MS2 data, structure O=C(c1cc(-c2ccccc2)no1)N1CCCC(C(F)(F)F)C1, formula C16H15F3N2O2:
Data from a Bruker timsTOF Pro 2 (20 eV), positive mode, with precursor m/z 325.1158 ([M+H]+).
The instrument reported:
144.045 (100, C9H6NO+), 325.116 (95, C16H16F3N2O2+), 154.084 (14, C6H11F3N+), 180.063 (8, C7H9F3NO+)
CCS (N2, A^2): 172.0
